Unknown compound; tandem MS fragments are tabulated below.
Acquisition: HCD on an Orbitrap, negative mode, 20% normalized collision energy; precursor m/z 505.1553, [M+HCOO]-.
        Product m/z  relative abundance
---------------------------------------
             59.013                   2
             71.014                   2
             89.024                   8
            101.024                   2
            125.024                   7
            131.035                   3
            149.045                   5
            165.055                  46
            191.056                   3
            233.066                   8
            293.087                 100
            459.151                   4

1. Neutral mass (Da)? 460.1581
2. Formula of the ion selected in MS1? C21H29O14-
3. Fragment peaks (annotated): 459.151 C20H27O12-; 293.087 C11H17O9-; 233.066 C9H13O7-; 191.056 C7H11O6-; 165.055 C9H9O3-; 149.045 C5H9O5-; 125.024 C6H5O3-; 89.024 C3H5O3-
4. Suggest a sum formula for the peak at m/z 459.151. C20H27O12-
5. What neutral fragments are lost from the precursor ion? CH2O2 (formic acid from the adduct) to 459.151
6. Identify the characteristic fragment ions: 59.013 = acetate or sugar cross-ring ion
7. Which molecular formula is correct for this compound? C20H28O12
8. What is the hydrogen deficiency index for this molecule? 7
9. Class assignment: Organooxygen compounds
10. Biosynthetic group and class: Polyketides > Phloroglucinols > Acyl phloroglucinols
11. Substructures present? ketone; alcohol; methoxy; glycoside; benzene ring
12. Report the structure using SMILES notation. COc1ccc(C(C)=O)c(OC2OC(COC3OCC(O)(CO)C3O)C(O)C(O)C2O)c1
13. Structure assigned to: Apiopaeonoside
